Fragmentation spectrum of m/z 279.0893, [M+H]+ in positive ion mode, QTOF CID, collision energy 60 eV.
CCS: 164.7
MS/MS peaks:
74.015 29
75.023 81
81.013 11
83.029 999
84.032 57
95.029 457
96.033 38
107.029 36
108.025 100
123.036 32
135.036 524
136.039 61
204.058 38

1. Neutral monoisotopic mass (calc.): 278.0815
2. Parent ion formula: C12H12FN4O3+
3. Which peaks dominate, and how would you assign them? 204.058 C10H7FN3O+, 95.029 C6H4F+, 75.023 C6H3+
4. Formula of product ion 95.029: C6H4F+
5. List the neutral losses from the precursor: C2H5NO2 (glycine) to 204.058
6. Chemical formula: C12H11FN4O3
7. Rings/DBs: 9
8. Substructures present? carboxylic acid; amide; benzene ring; aryl fluoride
9. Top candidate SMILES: Cc1nc(C(=O)NCC(=O)O)nn1-c1ccc(F)cc1
